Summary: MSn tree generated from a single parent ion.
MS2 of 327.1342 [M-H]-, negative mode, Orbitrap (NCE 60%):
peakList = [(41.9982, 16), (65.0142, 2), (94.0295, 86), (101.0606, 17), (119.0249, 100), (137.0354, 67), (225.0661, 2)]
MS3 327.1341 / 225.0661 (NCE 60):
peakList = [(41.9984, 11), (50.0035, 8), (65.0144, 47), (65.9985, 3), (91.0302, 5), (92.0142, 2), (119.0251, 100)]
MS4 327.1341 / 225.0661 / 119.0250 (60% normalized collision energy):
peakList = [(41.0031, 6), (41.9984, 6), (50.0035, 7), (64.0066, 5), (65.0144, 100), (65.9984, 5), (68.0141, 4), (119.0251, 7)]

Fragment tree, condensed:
C18H19N2O4-, minus C5H10O2 gives C13H9N2O2-, minus C7H6O gives C6H3N2O-
Q: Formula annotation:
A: C18H20N2O4
Q: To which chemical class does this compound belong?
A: Pyridinecarboxylic acids and derivatives
Q: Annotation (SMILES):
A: CC(C)CC(=O)n1cc(C(N)=O)c(=O)cc1C(O)c1ccccc1
